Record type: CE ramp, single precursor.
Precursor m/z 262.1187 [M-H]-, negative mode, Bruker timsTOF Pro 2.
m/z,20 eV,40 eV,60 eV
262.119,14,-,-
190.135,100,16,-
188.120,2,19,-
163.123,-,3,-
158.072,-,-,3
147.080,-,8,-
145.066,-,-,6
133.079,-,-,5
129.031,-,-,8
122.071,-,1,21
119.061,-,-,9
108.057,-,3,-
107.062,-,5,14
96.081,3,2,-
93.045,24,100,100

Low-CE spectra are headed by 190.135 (C11H16N3-); high-CE spectra are headed by 93.045 (C5H5N2-).
fragments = 190.135 C11H16N3-, 188.120 C11H14N3-, 122.071 C6H8N3-, 93.045 C5H5N2-
formula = C13H17N3O3
smiles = n1c(C(=O)N2CCCCCC2C(=O)O)ccnc1C
